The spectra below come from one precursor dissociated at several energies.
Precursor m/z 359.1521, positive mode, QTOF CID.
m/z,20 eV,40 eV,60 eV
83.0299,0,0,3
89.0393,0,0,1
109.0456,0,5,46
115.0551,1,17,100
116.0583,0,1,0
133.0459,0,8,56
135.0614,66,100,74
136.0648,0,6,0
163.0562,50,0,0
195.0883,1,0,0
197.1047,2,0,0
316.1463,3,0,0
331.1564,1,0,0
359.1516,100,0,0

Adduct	[M+H]+
Fragments	163.0562 C10H8FO+, 135.0614 C9H8F+, 133.0459 C9H6F+, 109.0456 C7H6F+
Formula	C18H19FN4O3
Smiles	Nc1nnc(C23COCC2CN(C(=O)C2(c4ccccc4F)CC2)C3)o1
